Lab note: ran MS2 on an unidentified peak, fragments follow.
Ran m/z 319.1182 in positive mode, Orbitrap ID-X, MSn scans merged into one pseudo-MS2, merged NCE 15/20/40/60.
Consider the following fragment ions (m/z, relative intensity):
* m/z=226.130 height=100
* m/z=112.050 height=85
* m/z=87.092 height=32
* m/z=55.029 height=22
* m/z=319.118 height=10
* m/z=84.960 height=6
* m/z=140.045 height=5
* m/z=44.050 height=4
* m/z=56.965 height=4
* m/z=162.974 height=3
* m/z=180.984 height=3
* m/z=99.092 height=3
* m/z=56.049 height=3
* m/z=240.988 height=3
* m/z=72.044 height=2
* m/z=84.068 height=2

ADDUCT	[M+H]+
NEUTRAL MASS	318.1110
PRECURSOR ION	C10H19N6O4S+
FRAGMENTS	226.130 C9H16N5O2+; 112.050 C4H6N3O+; 87.092 C4H11N2+
FORMULA	C10H18N6O4S
RDBE	5
GROUPS	amide; sulfonamide; piperazine
SMILES	CNS(=O)(=O)N1CCN(C(=O)Cn2ncn(C)c2=O)CC1
